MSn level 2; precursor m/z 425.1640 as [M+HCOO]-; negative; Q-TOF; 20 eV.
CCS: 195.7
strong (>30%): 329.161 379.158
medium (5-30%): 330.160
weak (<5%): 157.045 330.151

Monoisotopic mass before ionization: 380.1660. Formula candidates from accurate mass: C18H22F2N4O3 (-0.5 ppm), C12H28Cl2F2N6O (-3.1 ppm), C10H23F3N6O6 (+7.0 ppm), C16H29F5S2 (+7.1 ppm), C15H26F2N4O3S (-9.4 ppm); 94 CHNOPSFCl formulas within 10 ppm. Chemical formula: C18H22F2N4O3. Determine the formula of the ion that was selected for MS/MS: C19H23F2N4O5-. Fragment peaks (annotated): 379.158 C18H21F2N4O3-, 329.161 C17H21N4O3-. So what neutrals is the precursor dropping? CH2O2 (formic acid from the adduct) to 379.158. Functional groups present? urea; benzene ring; piperidine. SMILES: C1CN(C(=O)NCCc2ccccc2OC(F)F)CCC1c1nc(C)no1.
